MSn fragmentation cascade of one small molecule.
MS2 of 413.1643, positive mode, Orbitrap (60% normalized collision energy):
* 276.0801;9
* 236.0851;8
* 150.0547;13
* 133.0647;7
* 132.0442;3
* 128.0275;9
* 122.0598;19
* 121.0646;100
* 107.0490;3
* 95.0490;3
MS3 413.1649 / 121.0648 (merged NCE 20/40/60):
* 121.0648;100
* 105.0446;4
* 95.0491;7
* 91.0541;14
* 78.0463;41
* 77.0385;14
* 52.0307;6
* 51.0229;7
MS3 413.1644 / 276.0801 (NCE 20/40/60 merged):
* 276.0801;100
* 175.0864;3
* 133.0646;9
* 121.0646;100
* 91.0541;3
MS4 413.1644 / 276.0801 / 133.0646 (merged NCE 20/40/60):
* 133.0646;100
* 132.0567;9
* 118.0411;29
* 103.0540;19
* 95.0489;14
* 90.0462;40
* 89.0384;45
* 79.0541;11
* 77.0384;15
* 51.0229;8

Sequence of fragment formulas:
C21H25N4O3S+, minus C13H16N4O2S gives C8H9O+
C21H25N4O3S+, minus C8H11NO gives C13H14N3O2S+
adduct: [M+H]+
formula: C21H24N4O3S
smiles: CCOc1ccc(NC(=O)CSc2nnc(Cc3ccc(OC)cc3)n2C)cc1
